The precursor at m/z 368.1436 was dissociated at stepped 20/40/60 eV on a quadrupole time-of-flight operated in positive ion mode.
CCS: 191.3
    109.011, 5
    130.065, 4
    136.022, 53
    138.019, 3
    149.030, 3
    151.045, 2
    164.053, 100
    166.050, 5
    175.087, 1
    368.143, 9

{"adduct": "[M+H]+", "formula": "C20H21N3O2S", "groups": "amide; aniline nitrogen; thioether; benzene ring", "smiles": "c12ccccc1SCCN2CC(=O)Nc1ccc2c(c1)CCN2C(C)=O"}
